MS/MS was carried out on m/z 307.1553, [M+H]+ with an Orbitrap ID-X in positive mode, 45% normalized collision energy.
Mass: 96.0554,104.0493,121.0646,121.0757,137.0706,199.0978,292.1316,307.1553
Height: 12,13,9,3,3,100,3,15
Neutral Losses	CH3 (a methyl radical) to 292.1316
Formula	C18H18N4O
Groups	amide, benzene ring
Smiles	O=C(c1nc(C)n(-c2ccc(C)cc2)n1)N(C)c1ccccc1
